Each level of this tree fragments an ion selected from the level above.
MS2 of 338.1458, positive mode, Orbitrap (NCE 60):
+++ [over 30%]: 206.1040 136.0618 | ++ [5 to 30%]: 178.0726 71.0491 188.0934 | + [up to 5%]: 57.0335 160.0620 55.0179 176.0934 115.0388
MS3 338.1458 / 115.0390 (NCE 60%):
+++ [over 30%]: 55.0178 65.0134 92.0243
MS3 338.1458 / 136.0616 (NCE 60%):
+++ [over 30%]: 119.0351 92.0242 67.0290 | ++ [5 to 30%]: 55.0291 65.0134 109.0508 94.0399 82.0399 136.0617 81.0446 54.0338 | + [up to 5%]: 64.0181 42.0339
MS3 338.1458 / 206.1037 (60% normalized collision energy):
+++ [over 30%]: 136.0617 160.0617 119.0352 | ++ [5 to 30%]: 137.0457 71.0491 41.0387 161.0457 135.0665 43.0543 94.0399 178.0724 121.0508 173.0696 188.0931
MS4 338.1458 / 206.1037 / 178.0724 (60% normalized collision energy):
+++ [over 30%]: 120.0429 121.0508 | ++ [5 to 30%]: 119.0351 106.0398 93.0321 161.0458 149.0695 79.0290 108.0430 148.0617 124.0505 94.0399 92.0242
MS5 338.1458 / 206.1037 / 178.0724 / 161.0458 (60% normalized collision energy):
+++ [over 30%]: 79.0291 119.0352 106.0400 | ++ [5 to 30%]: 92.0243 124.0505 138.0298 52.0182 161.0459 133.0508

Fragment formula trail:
C14H20N5O5+, minus C9H13N5O2 gives C5H7O3+
C14H20N5O5+, minus C9H14O5 gives C5H6N5+
C14H20N5O5+, minus C5H8O4 gives C9H12N5O+, minus C2H4 gives C7H8N5O+, minus H3N gives C7H5N4O+
What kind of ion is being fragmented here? [M+H]+
Deduce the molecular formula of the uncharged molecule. C14H19N5O5
Deduced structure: OCC1OC(n2cnc3c(NC4CCOC4)ncnc32)C(O)C1O
Compound: Tecadenoson
